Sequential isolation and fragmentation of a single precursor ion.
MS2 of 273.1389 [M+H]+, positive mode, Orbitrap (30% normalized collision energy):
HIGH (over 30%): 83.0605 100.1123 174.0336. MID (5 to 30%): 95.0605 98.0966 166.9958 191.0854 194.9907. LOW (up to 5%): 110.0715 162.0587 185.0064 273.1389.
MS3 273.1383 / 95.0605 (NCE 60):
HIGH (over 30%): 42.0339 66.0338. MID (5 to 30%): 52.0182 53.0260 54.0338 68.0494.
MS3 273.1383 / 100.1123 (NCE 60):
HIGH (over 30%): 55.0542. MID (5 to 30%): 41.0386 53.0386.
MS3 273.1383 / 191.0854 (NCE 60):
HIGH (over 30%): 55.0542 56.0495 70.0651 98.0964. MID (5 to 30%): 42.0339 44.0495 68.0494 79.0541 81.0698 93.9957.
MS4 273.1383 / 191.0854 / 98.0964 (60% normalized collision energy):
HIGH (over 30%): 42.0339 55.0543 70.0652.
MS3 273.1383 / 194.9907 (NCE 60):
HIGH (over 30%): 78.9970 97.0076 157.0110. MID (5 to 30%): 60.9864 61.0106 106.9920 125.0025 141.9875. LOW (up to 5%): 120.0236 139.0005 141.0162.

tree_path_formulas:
C11H21N4O2S+, minus C6H14N2O2S gives C5H7N2+
C11H21N4O2S+, minus C5H7N3O2S gives C6H14N+
C11H21N4O2S+, minus C4H6N2 gives C7H15N2O2S+, minus CH3NO2S gives C6H12N+
{"formula": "C11H20N4O2S", "smiles": "Cc1[nH]ncc1CNS(=O)(=O)N1CCCCC1C"}
